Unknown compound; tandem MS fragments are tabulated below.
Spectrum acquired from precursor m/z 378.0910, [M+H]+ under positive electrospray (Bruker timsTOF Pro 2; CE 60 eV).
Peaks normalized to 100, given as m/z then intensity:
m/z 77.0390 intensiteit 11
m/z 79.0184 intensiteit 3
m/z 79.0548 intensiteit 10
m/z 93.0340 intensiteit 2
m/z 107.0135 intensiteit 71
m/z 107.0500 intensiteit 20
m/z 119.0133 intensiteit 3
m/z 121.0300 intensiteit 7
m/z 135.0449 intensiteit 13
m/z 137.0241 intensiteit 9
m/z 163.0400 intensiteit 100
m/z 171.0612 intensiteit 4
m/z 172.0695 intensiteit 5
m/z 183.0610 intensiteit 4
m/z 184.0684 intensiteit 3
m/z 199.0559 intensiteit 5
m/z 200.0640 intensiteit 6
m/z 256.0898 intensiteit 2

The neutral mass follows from [M+H]+ as 378.0910 - 1.0073 = 377.0837 Da.
140 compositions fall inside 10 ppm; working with C19H17ClFNO4 (+1.9 ppm; RDBE 11).
Fragment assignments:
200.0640 C10H12ClFN+, loss of C9H6O4
77.0390 C6H5+, loss of C13H13ClFNO4; phenyl
Correct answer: O=C(c1cccc2c1OCCO2)N1CCOC(c2ccc(F)c(Cl)c2)C1 with formula C19H17ClFNO4
